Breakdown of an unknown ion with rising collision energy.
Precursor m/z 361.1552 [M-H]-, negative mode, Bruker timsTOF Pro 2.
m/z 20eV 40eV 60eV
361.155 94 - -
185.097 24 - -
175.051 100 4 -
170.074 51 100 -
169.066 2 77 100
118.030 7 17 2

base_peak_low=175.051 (C9H7N2O2-); base_peak_high=169.066 (C12H9O-)
fragments: 185.097 C13H13O-; 175.051 C9H7N2O2-; 170.074 C12H10O-; 169.066 C12H9O-; 118.030 C7H4NO-
formula: C22H22N2O3
smiles: CNC(=O)c1ccc(NC(=O)C(C)c2ccc3cc(OC)ccc3c2)cc1
